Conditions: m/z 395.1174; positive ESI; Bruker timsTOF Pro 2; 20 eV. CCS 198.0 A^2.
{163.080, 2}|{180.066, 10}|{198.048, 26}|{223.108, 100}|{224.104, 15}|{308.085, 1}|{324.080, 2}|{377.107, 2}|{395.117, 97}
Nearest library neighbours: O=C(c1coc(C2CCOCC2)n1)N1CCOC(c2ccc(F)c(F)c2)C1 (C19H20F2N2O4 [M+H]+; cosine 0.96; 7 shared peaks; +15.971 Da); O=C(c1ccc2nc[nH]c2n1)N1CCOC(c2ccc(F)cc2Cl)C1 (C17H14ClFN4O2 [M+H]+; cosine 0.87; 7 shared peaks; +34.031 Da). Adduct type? [M+H]+. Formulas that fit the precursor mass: C19H20ClFN2O4 (+1.4 ppm), C10H21F3N6O3S2 (+8.3 ppm), C25H18N2OS (-9.8 ppm), C13H12F2N10O3 (+10.0 ppm); 184 CHNOPSFCl formulas within 10 ppm. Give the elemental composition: C19H20ClFN2O4. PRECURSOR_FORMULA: C19H21ClFN2O4+. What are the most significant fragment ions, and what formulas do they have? 223.108 C11H15N2O3+, 198.048 C10H10ClFN+, 180.066 C9H10NO3+. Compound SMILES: O=C(c1coc(C2CCOCC2)n1)N1CCOC(c2ccc(F)c(Cl)c2)C1.
